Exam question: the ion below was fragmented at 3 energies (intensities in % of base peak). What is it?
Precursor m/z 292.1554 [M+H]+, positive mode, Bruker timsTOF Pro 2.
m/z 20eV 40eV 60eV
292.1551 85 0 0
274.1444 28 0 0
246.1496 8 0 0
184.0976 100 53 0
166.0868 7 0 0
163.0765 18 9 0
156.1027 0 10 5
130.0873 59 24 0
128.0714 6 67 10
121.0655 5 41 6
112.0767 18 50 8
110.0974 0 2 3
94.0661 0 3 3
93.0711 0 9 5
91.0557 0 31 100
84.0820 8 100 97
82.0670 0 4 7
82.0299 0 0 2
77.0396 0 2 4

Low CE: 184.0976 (C9H14NO3+) most intense. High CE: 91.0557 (C7H7+) most intense.
- Fragment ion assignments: 274.1444 C16H20NO3+, 184.0976 C9H14NO3+, 163.0765 C10H11O2+, 156.1027 C8H14NO2+, 130.0873 C6H12NO2+, 128.0714 C6H10NO2+, 121.0655 C8H9O+, 112.0767 C6H10NO+
- Give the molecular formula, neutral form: C16H21NO4
- Suggested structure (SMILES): Cc1cccc(OCCC(=O)N2CCCC(C(=O)O)C2)c1
- Library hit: 1-[3-(3-methylphenoxy)propanoyl]piperidine-3-carboxylic acid
